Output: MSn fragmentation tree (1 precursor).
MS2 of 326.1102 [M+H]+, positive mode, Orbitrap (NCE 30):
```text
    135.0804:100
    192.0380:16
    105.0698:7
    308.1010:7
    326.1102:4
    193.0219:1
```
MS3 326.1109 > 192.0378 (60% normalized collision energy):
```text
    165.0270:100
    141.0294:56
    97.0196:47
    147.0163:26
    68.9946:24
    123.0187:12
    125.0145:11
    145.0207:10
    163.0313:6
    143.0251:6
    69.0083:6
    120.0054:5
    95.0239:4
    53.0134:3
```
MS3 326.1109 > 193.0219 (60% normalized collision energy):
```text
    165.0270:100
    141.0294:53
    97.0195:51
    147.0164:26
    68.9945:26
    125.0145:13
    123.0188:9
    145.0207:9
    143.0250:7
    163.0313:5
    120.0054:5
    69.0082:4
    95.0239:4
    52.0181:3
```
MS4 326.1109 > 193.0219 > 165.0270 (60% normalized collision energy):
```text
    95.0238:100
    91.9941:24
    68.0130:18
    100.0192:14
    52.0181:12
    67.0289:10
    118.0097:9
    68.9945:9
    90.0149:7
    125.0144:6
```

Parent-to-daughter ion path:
C15H15F3N3O2+ -(C9H10O)-> C6H5F3N3O+
Molecular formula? C15H14F3N3O2. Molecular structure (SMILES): COc1cccc(CCNC(=O)c2nccc(C(F)(F)F)n2)c1.
